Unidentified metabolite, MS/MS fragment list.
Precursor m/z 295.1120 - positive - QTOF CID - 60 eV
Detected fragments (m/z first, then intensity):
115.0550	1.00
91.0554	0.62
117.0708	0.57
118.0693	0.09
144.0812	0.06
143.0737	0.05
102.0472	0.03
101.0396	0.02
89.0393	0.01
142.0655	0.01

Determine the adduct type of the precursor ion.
[M+H]+
Enter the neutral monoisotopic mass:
294.1038
Determine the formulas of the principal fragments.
144.0812 C10H10N+; 143.0737 C10H9N+; 91.0554 C7H7+
Composition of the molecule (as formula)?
C14H18N2O3S
Structure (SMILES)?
CCCS(=O)(=O)NCc1coc(-c2ccc(C)cc2)n1
